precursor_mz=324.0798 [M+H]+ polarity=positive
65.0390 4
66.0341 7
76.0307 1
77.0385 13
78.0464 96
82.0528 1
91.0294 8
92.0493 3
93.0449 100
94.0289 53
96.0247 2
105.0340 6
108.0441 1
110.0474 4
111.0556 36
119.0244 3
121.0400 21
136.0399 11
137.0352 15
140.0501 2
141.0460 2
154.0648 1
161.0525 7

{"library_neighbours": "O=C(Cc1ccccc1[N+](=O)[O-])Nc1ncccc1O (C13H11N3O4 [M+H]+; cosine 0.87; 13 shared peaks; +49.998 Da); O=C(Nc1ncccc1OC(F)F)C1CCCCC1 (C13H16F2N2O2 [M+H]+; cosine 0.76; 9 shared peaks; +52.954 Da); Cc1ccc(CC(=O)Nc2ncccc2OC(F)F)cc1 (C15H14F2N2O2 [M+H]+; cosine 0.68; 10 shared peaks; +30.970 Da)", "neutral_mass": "323.0718", "candidate_formulas": "C14H11F2N3O4 (+2.4 ppm), C11H15ClF5NO2 (+4.3 ppm), C9H12ClF2N7O2 (+5.0 ppm), C9H20ClF2N3OS2 (+6.5 ppm), C7H20ClFN5O2PS (-7.0 ppm); 75 CHNOPSFCl formulas within 10 ppm", "formula": "C14H11F2N3O4", "diagnostic_ions": "77.0385 = phenyl", "smiles": "O=C(Cc1ccccc1[N+](=O)[O-])Nc1ncccc1OC(F)F", "instrument": "Bruker timsTOF Pro 2", "collision_energy": "60 eV", "ccs": "163.3"}
